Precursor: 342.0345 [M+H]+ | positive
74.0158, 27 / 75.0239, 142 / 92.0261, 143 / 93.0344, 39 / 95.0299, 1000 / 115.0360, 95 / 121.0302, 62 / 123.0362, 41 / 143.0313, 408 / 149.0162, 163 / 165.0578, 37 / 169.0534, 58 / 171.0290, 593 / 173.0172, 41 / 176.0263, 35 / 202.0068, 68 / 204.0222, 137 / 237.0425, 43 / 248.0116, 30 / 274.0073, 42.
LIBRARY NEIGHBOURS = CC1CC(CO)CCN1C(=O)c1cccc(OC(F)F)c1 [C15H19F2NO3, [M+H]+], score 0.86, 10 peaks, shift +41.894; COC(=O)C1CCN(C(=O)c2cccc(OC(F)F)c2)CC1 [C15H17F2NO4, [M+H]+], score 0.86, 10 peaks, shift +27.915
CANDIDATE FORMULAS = C14H2F3N7O (-0.2 ppm), C15H10ClF2NO4 (+1.7 ppm), C19H7N3O2S (+3.9 ppm), C12H9F5NO3P (+9.4 ppm), C10H15NO8S2 (+9.7 ppm); 113 CHNOPSFCl formulas within 10 ppm
FORMULA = C15H10ClF2NO4
RDBE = 10
SMILES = c1cc(Cl)c(C(=O)O)cc1NC(=O)c1cccc(OC(F)F)c1
NAME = 2-chloro-5-[3-(difluoromethoxy)benzamido]benzoic acid
INSTRUMENT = Bruker timsTOF Pro 2
COLLISION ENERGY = 60 eV
CCS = 179.2
